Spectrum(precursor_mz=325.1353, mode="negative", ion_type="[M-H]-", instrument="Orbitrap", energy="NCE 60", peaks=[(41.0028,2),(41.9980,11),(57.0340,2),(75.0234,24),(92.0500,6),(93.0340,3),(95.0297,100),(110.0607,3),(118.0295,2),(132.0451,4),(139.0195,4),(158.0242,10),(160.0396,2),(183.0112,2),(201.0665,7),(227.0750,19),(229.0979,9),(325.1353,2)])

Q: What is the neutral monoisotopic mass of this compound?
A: 326.1431
Q: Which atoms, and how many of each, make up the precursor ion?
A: C19H18FN2O2-
Q: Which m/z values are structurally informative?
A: 41.9980 = cyanate
Q: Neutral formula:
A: C19H19FN2O2
Q: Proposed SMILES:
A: O=C(Nc1ccc(CC(=O)N2CCCC2)cc1)c1cccc(F)c1
